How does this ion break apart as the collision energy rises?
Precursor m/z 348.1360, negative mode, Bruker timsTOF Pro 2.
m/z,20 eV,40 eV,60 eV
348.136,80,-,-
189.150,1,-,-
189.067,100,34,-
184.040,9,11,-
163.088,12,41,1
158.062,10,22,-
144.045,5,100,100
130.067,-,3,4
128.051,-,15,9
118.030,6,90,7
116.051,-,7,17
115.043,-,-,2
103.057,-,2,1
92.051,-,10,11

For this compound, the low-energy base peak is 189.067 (C10H9N2O2-) and the high-energy base peak is 144.045 (C9H6NO-).
Adduct	[M-H]-
Formula	C20H19N3O3
Smiles	CCNC(=O)c1cccc(NC(=O)Cn2c(=O)ccc3ccccc32)c1
